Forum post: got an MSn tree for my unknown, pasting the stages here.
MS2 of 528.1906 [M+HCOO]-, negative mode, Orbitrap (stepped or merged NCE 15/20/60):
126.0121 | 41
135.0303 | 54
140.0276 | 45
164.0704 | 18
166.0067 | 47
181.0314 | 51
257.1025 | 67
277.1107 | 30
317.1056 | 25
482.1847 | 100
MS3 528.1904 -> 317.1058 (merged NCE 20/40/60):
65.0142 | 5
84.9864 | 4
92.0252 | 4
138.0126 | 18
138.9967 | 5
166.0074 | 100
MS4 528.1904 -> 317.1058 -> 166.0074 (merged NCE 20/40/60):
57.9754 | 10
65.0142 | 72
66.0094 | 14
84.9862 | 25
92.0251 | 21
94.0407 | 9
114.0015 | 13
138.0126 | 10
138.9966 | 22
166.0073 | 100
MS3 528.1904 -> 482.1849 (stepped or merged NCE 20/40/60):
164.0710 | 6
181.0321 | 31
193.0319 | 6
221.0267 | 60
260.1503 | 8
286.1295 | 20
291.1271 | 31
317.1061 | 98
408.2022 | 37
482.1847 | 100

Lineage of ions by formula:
C25H30N5O6S- -(CH2O2)-> C24H28N5O4S-
Empirical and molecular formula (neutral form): C24H29N5O4S. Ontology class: Benzoic acids and derivatives. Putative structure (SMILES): CCOC(=O)c1ccc(NC(=O)CSc2cc(N3CCC(C(=O)NC4CC4)CC3)ncn2)cc1. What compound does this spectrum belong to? ETHYL 4-[2-({6-[4-(CYCLOPROPYLCARBAMOYL)PIPERIDIN-1-YL]PYRIMIDIN-4-YL}SULFANYL)ACETAMIDO]BENZOATE.
